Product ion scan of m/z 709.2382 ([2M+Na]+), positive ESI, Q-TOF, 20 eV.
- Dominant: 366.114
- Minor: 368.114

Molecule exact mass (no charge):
343.1242
So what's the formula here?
C19H21NO3S
